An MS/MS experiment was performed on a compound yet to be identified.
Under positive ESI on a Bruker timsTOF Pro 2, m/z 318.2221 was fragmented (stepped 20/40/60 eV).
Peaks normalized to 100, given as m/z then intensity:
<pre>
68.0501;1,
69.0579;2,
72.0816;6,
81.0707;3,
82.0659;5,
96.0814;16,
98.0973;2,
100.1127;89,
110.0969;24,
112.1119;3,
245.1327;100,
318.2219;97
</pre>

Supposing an [M+H]+ ion, M works out to 318.2221 - 1.0073 = 317.2148 Da.
Elemental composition C15H31N3O2S (+3.5 ppm, RDBE 2), picked from 11 formulas within 10 ppm.
Fragment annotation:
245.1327 C11H21N2O2S+, loss of diethylamine (C4H11N)
110.0969 C7H12N+, loss of C8H20N2O2S
100.1127 C6H14N+, loss of C9H18N2O2S
96.0814 C6H10N+, loss of C9H22N2O2S
72.0816 C4H10N+, loss of C11H22N2O2S
Identified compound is diethyl({2-[4-(pyrrolidine-1-sulfonyl)piperidin-1-yl]ethyl})amine; C15H31N3O2S; CCN(CC)CCN1CCC(S(=O)(=O)N2CCCC2)CC1
